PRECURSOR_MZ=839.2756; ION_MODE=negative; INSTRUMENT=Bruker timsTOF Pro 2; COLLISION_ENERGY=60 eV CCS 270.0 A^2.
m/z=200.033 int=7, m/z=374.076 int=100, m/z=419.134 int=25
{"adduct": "[2M-H]-", "formula": "C20H19F3N4O3", "precursor_ion": "C40H37F6N8O6-", "rdbe": "12", "smiles": "CN(C)C(=O)Nc1cccc(CNC(=O)c2cc3c(OC(F)(F)F)cccc3[nH]2)c1", "name": "N-({3-[(dimethylcarbamoyl)amino]phenyl}methyl)-4-(trifluoromethoxy)-1H-indole-2-carboxamide"}
